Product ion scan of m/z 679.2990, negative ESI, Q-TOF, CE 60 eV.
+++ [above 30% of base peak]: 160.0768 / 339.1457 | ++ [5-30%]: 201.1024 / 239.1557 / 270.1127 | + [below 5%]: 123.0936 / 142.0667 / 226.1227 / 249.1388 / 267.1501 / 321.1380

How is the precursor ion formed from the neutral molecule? [2M-H]-
Identify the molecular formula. C18H20N4O3
Give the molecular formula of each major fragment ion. 339.1457 C18H19N4O3-, 270.1127 C16H16NO3-, 160.0768 C10H10NO-
SMILES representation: O=C(NC1CC(C(=O)O)CC1n1ccnn1)c1cccc2c1CCC2
